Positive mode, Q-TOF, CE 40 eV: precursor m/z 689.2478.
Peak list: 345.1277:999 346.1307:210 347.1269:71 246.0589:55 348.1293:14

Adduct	[2M+H]+
Formula	C18H20N2O3S
Fragments	246.0589 C13H12NO2S+
Rdbe	10
Smiles	O=C1CCCCN1Cc1cccc(NS(=O)(=O)c2ccccc2)c1
Name	N-{3-[(2-oxopiperidin-1-yl)methyl]phenyl}benzenesulfonamide
